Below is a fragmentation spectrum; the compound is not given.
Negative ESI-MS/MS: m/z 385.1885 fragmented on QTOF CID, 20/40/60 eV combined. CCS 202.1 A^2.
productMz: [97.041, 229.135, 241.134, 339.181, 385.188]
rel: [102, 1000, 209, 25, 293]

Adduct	[M+HCOO]-
Fragments	241.134 C15H17N2O-, 229.135 C14H17N2O-, 97.041 C4H5N2O-
Formula	C19H24N4O2
Smiles	C(Cc1nc(C)no1)NC(=O)NC1C2CCC1Cc1ccccc1C2
